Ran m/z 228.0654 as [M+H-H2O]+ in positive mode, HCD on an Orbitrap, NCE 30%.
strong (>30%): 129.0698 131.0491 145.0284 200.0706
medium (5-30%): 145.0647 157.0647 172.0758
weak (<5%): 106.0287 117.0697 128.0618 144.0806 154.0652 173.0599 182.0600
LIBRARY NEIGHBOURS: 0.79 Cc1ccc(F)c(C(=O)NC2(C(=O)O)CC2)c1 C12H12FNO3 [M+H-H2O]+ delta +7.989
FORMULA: C13H11NO4
FRAGMENTS: 200.0706 C12H10NO2+, 182.0600 C12H8NO+, 172.0758 C11H10NO+, 145.0284 C9H5O2+
NEUTRAL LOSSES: CO (carbon monoxide) to 200.0706; CH2O2 (formic acid (or H2O + CO)) to 182.0600
SMILES: O=C(NC1(C(=O)O)CC1)c1cc2ccccc2o1
